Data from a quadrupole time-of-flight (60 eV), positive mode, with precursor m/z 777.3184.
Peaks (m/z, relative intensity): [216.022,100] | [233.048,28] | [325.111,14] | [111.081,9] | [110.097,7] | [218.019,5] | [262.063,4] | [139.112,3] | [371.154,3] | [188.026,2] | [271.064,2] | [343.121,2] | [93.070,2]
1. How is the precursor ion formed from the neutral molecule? [2M+H]+
2. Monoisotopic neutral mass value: 388.1554
3. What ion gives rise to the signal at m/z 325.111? C19H18ClN2O+
4. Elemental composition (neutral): C21H25ClN2O3
5. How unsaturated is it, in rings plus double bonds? 10
6. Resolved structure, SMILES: C(NC(=O)c1cc(-c2ccccn2)ccc1Cl)C1(O)CC(OCC)C1(C)C
